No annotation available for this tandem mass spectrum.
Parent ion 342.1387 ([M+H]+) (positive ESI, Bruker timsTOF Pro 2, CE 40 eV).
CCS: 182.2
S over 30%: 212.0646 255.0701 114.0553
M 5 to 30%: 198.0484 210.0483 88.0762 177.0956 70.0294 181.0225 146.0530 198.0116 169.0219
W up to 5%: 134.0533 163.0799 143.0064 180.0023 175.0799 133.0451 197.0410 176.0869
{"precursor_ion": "C16H22ClFN3O2+", "fragments": "255.0701 C12H13ClFN2O+; 212.0646 C11H12ClFN+; 210.0483 C11H10ClFN+; 198.0484 C10H10ClFN+; 177.0956 C11H12FN+; 114.0553 C5H8NO2+; 88.0762 C4H10NO+; 70.0294 C3H4NO+", "neutral_losses": "C4H9NO (morpholine) to 255.0701", "formula": "C16H21ClFN3O2", "rdbe": "7", "smiles": "c1(Cl)ccc(C2C(NC(=O)N3CCOCC3)CCN2C)cc1F"}
